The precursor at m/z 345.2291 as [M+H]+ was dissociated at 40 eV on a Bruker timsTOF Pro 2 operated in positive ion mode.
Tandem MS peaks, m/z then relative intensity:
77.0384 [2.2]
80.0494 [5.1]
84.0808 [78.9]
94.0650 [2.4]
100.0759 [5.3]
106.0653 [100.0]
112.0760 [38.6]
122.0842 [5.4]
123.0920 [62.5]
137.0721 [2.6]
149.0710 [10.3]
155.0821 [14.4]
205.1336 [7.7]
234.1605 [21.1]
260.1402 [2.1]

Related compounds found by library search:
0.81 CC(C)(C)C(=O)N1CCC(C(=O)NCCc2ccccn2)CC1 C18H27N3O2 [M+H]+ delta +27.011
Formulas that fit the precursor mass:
C11H30ClFN8O (+0.9 ppm), C19H28N4O2 (+1.7 ppm), C9H26F2N10O2 (+2.9 ppm), C18H33ClN2O2 (-3.6 ppm), C24H28N2 (-10.0 ppm); 24 CHNOPSFCl formulas within 10 ppm
What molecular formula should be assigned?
C19H28N4O2
Proposed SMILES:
CC(NC(=O)C1CCCN(C(=O)NC2CCCC2)C1)c1ccncc1
